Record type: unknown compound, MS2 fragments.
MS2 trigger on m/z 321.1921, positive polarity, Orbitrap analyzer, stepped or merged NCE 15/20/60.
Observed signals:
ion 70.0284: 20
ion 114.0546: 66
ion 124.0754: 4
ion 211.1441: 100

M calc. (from [M+H]+): 321.1921 - 1.0073 = 320.1848 Da
The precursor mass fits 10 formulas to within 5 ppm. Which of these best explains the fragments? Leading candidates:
C16H24N4O3 -0.1 ppm, 100%
C9H24N10OS -2.2 ppm, 65%
C10H25N8O2P +3.2 ppm, 100%
C13H25FN4O4 -3.6 ppm, 100%
C9H21FN10O2 +4.8 ppm, 100%
Result: C16H24N4O3 (-0.1 ppm, RDBE 7). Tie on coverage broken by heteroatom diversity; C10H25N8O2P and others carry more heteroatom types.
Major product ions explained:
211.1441 C11H19N2O2+, loss of C5H6N2O
124.0754 C7H10NO+, loss of C9H15N3O2
114.0546 C5H8NO2+, loss of C11H17N3O
70.0284 C3H4NO+, loss of C13H21N3O2
Annotated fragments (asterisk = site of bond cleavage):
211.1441 *CC1CCCN(C(=O)N2CCOCC2)C1
124.0754 *CC1CCCN(C(*)=O)C1
114.0546 *C(=O)N1CCOCC1
Pretty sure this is Cc1cnc(OCC2CCCN(C(=O)N3CCOCC3)C2)nc1 - formula checks out as C16H24N4O3.
